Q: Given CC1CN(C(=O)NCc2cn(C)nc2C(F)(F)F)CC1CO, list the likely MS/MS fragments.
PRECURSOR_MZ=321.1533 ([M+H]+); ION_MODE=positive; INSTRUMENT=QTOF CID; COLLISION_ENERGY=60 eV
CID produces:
79.0551:6 81.0708:6 110.0218:6 113.0523:4 120.0560:3 134.0217:6 140.0624:2 141.0460:2 145.0583:3 163.0486:100
Ion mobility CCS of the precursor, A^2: 170.5
